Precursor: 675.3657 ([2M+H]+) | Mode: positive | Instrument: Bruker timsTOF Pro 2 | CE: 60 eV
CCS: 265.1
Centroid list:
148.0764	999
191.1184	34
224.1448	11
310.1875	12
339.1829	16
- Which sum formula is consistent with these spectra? C20H23N3O2
- Double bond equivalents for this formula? 11
- Candidate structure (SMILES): Cc1ccccc1C1C(=O)NCCN1C(=O)c1ccc(N(C)C)cc1
- What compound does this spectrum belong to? 4-[4-(dimethylamino)benzoyl]-3-(2-methylphenyl)piperazin-2-one
